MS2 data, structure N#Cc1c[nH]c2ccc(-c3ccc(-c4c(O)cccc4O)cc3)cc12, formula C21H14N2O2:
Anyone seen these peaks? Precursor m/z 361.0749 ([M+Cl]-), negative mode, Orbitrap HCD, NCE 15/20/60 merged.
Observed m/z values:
{"mz": [41.9979, 254.0831, 256.0627, 257.0701, 267.0907, 269.1063, 280.0989, 281.1066, 297.1013, 325.0967],
 "int": [4, 4, 2, 5, 3, 7, 5, 18, 2, 100],
 "ann": ["", "", "", "", "", "", "C20H12N2-", "C20H13N2-", "C20H13N2O-", "C21H13N2O2-"]}
